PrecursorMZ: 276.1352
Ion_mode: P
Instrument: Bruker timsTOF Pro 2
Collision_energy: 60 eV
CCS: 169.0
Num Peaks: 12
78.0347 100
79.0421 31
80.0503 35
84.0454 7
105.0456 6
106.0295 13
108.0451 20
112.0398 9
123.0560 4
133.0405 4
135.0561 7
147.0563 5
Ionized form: [M+H]+. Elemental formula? C14H17N3O3. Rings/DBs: 8. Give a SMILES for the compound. CCCN(C(=O)c1cccnc1)C1CC(=O)N(C)C1=O.
